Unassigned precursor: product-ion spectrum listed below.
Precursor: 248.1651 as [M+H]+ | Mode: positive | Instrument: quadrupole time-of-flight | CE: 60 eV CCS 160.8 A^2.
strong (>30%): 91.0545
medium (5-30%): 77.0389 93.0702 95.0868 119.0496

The [M+H]+ assignment implies a neutral mass of 248.1651 - 1.0073 = 247.1578 Da.
Note: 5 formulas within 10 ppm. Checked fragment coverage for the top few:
C8H21N7S -0.4 ppm, 21%
C12H22FNO3 -2.2 ppm, 3%
C15H21NO2 +2.4 ppm, 100%
C10H22ClN5 +5.9 ppm, 14%
C8H18FN7O +8.6 ppm, 10%
The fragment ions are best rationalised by C15H21NO2 (delta +2.4 ppm, RDBE 6).
So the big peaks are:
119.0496 C8H7O+, loss of C7H15NO
95.0868 C7H11+, loss of C8H11NO2
93.0702 C7H9+, loss of C8H13NO2
91.0545 C7H7+, loss of C8H15NO2
77.0389 C6H5+, loss of C9H17NO2; phenyl
Compound: Cc1ccc(C(=O)NC2CCC(CO)CC2)cc1; Formula: C15H21NO2
